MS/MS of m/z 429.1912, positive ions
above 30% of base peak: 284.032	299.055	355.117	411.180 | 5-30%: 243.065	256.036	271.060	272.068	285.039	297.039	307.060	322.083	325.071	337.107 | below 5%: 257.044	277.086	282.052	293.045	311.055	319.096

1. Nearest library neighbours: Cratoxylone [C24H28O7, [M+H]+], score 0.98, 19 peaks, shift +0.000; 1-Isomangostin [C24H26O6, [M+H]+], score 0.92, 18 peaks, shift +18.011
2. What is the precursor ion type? [M+H]+
3. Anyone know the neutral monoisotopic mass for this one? 428.1835
4. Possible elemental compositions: C15H30F2N6O2S2 (-0.1 ppm), C24H28O7 (+1.0 ppm), C19H37ClO4S2 (+4.1 ppm); 79 CHNOPSFCl formulas within 5 ppm
5. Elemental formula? C24H28O7
6. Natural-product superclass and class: Shikimates and Phenylpropanoids / Xanthones
7. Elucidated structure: COc1c(O)cc2oc3cc(O)c(CC=C(C)C)c(O)c3c(=O)c2c1CCC(C)(C)O
8. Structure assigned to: Garcinone d
9. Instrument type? Orbitrap ID-X
10. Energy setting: merged NCE 15/20/60
